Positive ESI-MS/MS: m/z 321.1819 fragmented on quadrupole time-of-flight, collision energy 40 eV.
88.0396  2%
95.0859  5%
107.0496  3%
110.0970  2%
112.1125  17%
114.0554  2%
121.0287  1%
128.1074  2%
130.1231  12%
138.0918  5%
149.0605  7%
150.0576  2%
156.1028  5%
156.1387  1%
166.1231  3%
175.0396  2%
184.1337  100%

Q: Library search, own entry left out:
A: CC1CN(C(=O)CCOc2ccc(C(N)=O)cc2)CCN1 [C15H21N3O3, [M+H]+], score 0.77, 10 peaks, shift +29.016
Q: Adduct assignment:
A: [M+H]+
Q: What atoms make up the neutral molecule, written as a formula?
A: C17H24N2O4
Q: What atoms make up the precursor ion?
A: C17H25N2O4+
Q: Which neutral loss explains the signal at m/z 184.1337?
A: C7H7NO2
Q: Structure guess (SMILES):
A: NC(=O)c1ccc(OCCC(=O)N2CCCCC(CO)C2)cc1
Q: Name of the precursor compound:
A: 4-{3-[3-(hydroxymethyl)azepan-1-yl]-3-oxopropoxy}benzamide
